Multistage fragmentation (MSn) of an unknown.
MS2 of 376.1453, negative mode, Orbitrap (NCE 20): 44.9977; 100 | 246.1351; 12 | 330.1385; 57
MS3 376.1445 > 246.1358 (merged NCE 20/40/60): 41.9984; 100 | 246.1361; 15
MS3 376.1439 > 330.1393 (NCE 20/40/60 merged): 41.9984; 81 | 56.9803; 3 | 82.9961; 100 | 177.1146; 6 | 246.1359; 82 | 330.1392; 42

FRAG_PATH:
C17H22N5O3S- -(C5H6O2S)-> C12H16N5O-
C17H22N5O3S- -(CH2O2)-> C16H20N5OS-
Adduct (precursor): [M+HCOO]-. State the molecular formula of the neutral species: C16H21N5OS. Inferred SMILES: Cc1nc(NCCNC(=O)c2cccs2)cc(N2CCCC2)n1.
